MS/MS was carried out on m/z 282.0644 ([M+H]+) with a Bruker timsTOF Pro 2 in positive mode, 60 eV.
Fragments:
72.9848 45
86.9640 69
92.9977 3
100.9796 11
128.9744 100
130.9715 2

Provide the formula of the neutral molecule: C12H12ClN3O3. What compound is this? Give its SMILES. Cc1noc(C2CCN(C(=O)c3ccoc3Cl)C2)n1.
